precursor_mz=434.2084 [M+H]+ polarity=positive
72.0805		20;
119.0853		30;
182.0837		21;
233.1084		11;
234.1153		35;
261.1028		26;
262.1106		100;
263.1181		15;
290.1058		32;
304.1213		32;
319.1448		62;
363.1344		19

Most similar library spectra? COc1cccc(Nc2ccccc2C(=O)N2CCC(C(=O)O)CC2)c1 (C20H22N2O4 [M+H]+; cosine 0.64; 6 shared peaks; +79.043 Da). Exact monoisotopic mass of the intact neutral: 433.2002. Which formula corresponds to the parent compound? C25H27N3O4. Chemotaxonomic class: Alkaloids and derivatives / Camptothecins. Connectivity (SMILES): CCC1(O)C(=O)OCc2c1cc1n(c2=O)Cc2c-1nc1ccccc1c2CCNC(C)C. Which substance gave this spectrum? Belotecan. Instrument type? Orbitrap ID-X. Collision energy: NCE 60.
